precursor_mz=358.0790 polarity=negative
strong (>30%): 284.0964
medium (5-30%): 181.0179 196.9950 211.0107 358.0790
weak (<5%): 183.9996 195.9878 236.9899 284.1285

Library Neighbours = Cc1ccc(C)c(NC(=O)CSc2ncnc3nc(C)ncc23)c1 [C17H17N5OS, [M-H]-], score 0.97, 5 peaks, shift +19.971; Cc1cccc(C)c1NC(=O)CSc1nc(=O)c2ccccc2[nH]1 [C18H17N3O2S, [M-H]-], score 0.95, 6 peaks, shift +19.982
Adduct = [M-H]-
Formula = C16H17N5OS2
Fragments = 284.0964 C14H14N5S-
Rdbe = 11
Smiles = CSc1nc(N)nc(SCC(=O)Nc2c(C)cccc2C)c1C#N
Name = 2-{[2-amino-5-cyano-6-(methylsulfanyl)-4-pyrimidinyl]sulfanyl}-N-(2,6-dimethylphenyl)acetamide
Instrument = Orbitrap ID-X
Collision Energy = 20% (normalized)
